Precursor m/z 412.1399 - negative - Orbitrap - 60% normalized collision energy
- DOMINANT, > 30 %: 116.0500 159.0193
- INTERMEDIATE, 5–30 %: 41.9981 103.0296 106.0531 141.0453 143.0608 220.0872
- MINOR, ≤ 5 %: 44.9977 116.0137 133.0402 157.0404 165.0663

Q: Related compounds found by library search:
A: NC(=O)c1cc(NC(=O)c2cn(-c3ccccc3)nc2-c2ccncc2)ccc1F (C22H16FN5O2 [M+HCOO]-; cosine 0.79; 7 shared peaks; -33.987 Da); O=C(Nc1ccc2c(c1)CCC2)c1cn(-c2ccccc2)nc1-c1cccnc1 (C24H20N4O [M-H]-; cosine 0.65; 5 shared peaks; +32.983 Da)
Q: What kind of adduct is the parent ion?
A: [M-H]-
Q: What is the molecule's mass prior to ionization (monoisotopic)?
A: 413.1488
Q: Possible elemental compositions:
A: C16H30ClFN3O2PS (+0.7 ppm), C20H29Cl2N3S (+3.0 ppm), C23H19N5O3 (-3.9 ppm); 74 CHNOPSFCl formulas within 5 ppm
Q: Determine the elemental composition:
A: C23H19N5O3
Q: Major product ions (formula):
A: 220.0872 C14H10N3-; 159.0193 C8H3N2O2-; 41.9981 CNO-
Q: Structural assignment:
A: COC(=O)Nc1ccc(NC(=O)c2cn(-c3ccccc3)nc2-c2cccnc2)cc1
